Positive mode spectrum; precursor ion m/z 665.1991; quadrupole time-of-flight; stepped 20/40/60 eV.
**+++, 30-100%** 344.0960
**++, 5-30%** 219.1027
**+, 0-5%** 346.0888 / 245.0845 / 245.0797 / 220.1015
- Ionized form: [2M+Na]+
- Neutral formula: C14H16FN5OS
- Deduce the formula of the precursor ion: C28H32F2N10NaO2S2+
- What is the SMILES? O=C(NCC1CC(F)CN1c1cccnn1)Nc1ccsc1
- Structure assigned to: 3-{[(2S,4S)-4-fluoro-1-(pyridazin-3-yl)pyrrolidin-2-yl]methyl}-1-(thiophen-3-yl)urea
